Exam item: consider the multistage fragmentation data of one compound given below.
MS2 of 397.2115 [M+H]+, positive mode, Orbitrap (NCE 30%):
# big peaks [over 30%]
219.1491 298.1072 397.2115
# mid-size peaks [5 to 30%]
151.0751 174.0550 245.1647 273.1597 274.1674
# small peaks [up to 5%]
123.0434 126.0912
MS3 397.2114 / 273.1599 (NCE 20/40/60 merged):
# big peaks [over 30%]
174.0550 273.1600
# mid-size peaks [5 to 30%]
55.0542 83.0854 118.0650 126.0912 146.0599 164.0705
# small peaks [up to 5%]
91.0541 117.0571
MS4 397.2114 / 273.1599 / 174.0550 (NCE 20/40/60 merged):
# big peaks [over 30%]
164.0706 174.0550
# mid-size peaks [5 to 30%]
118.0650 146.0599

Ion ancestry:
C23H29N2O4+, minus C7H8O2 gives C16H21N2O2+, minus C6H13N gives C10H8NO2+
formula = C23H28N2O4
smiles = COc1ccccc1OC(C)C(=O)Nc1cccc(C(=O)N2CCC(C)CC2)c1
